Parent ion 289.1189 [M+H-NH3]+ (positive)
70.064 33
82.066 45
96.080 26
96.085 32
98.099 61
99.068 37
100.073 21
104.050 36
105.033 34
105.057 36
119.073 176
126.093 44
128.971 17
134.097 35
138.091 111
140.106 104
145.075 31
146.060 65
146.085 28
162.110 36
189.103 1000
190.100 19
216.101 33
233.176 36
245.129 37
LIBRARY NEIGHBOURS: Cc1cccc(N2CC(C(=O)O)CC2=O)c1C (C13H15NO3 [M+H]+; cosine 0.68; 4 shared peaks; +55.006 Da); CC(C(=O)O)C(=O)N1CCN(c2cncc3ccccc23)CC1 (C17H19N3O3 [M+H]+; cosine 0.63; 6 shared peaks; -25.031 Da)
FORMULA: C15H19N3O4
FRAGMENTS: 189.103 C11H13N2O+; 146.060 C9H8NO+; 138.091 C8H12NO+; 119.073 C8H9N+; 82.066 C5H8N+
DIAGNOSTIC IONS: 105.033 = benzoyl
SMILES: CC(C(=O)O)C(=O)N1CCN(c2ccc(C(N)=O)cc2)CC1
NAME: 3-[4-(4-carbamoylphenyl)piperazin-1-yl]-2-methyl-3-oxopropanoic acid
INSTRUMENT: Bruker timsTOF Pro 2
COLLISION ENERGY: 40 eV
CCS: 173.0
